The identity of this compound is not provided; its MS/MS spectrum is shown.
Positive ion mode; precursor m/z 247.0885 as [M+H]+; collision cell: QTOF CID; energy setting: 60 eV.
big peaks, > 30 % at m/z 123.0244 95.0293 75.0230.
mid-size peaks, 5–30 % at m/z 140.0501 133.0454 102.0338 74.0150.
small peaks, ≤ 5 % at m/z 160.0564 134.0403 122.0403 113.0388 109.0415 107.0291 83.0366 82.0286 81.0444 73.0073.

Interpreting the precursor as [M+H]+ gives M = 247.0885 - 1.0073, i.e. 246.0812 Da.
A 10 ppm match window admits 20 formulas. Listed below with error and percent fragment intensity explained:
C10H12F2N2O3 -1.5 ppm, 86%
C13H11FN2O2 +3.1 ppm, 100%
C11H16FO3P -3.6 ppm, 83%
C8H12ClFN6 +6.6 ppm, 87%
C6H8F2N8O +9.4 ppm, 98%
We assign C13H11FN2O2, which fits the MS/MS peaks best (+3.1 ppm; RDBE = 9).
Main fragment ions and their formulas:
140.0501 C7H7FNO+, loss of C6H5NO
123.0244 C7H4FO+, loss of C6H8N2O
122.0403 C7H5FN+, loss of C6H7NO2
102.0338 C7H4N+, loss of C6H8FNO2
95.0293 C6H4F+, loss of C7H8N2O2
75.0230 C6H3+, loss of C7H9FN2O2
74.0150 C6H2+, loss of C7H10FN2O2
Substructures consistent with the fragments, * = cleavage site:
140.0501 *NC(=O)c1ccccc1F
123.0244 *C(=O)c1ccccc1F
95.0293 *c1ccccc1F
75.0230 *c1ccccc1*
Formula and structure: C13H11FN2O2; COc1ccc(NC(=O)c2ccccc2F)cn1
Other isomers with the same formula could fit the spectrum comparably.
